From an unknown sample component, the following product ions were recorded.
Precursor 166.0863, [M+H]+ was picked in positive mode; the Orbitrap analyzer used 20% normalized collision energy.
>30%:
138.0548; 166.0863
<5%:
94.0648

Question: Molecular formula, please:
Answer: C9H11NO2
Question: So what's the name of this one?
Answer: Ethyl 3-aminobenzoate
Question: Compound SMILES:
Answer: CCOC(=O)c1cccc(N)c1
